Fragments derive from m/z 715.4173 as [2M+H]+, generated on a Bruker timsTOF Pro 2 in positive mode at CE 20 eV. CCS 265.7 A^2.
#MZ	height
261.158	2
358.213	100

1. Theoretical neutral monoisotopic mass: 357.2052
2. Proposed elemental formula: C20H27N3O3
3. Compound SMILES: COc1ccccc1C1(CNC(=O)NCc2c(C)noc2C)CCCC1
